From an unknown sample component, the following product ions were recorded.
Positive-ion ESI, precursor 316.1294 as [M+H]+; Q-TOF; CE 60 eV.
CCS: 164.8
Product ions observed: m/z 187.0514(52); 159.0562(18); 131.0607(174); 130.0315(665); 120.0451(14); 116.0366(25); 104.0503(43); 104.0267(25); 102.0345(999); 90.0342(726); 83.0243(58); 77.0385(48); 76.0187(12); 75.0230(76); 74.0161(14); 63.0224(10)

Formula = C16H17N3O4
Smiles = Cc1noc(-c2ccccc2C(=O)N2CCCC(C(=O)O)C2)n1
Name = 1-[2-(3-methyl-1,2,4-oxadiazol-5-yl)benzoyl]piperidine-3-carboxylic acid
